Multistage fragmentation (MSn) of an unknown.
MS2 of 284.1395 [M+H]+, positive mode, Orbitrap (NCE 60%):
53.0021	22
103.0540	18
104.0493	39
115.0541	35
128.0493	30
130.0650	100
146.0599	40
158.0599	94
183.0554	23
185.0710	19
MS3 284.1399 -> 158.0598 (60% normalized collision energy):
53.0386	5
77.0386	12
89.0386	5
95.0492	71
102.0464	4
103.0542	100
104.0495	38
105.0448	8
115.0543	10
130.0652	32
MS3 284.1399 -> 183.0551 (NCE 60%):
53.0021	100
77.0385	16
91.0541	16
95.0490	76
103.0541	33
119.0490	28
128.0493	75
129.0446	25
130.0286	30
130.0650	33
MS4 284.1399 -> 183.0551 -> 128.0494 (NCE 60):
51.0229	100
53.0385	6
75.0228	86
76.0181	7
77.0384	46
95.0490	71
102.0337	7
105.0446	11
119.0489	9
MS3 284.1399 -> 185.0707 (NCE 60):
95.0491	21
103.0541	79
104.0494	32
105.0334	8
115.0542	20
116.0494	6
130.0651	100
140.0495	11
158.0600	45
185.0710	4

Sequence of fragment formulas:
C16H18N3O2+ -(C5H11NO)-> C11H7N2O+ -(C2HNO)-> C9H6N+
C16H18N3O2+ -(C5H9NO)-> C11H9N2O+
{"formula": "C16H17N3O2", "smiles": "CC1CN(C(=O)c2cncnc2-c2ccccc2)CCO1"}
